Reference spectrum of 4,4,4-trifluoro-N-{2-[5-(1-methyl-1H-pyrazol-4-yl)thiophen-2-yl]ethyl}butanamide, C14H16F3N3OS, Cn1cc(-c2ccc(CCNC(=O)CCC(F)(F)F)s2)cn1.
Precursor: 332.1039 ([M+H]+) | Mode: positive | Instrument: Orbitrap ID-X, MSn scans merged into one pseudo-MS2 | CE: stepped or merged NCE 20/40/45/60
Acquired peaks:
strong (>30%): 332.104 [C14H17F3N3OS+] 191.064 [C10H11N2S+] 164.053 [C9H10NS+] 150.037 [C8H8NS+]
medium (5-30%): 149.029 [C8H7NS+] 131.073 130.065 117.057
